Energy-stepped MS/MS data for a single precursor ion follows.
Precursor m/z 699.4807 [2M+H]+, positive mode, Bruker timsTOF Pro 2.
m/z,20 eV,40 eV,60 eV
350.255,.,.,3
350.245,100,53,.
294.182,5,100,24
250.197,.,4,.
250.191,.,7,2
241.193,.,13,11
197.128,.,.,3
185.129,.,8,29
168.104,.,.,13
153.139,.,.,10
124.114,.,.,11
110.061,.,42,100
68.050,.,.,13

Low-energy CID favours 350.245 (C19H32N3O3+), whereas high-energy CID favours 110.061 (C6H8NO+).
Annotated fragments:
350.245 C19H32N3O3+, 294.182 C15H24N3O3+, 185.129 C9H17N2O2+, 168.104 C9H14NO2+, 153.139 C9H17N2+, 124.114 C8H14N+, 110.061 C6H8NO+, 68.050 C4H6N+
Which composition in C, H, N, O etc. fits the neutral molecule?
C19H31N3O3
SMILES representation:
Cc1noc(C)c1CNC1CCC2(CC1)CN(C(=O)OC(C)(C)C)C2
Compound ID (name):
tert-butyl 7-{[(3,5-dimethyl-1,2-oxazol-4-yl)methyl]amino}-2-azaspiro[3.5]nonane-2-carboxylate
